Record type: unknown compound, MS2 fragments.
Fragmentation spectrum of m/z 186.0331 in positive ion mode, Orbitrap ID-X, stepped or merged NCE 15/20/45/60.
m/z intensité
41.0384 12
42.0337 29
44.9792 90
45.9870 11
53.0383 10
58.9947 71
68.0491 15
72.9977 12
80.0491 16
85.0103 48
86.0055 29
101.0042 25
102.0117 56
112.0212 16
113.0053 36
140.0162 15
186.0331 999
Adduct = [M+H]+
Formula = C6H7N3O2S
Smiles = O=C(O)C1CSc2cnnn2C1
